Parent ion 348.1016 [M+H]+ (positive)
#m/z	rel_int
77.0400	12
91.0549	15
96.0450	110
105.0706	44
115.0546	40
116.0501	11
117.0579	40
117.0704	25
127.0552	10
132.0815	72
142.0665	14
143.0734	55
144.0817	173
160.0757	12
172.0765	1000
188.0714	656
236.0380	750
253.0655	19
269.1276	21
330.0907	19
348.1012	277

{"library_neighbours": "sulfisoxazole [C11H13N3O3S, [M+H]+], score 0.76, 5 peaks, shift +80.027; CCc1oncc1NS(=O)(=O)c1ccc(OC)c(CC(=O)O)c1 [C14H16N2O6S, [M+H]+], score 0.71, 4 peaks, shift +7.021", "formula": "C16H17N3O4S", "precursor_ion": "C16H18N3O4S+", "fragments": "236.0380 C11H10NO3S+, 172.0765 C11H10NO+, 144.0817 C10H10N+, 143.0734 C10H9N+, 132.0815 C9H10N+, 117.0579 C8H7N+, 115.0546 C9H7+, 96.0450 C5H6NO+", "smiles": "Cc1cnc(CNS(=O)(=O)c2cc3c4c(c2)CC(=O)N4CCC3)o1", "instrument": "Bruker timsTOF Pro 2", "collision_energy": "20/40/60 eV combined", "ccs": "185.4"}
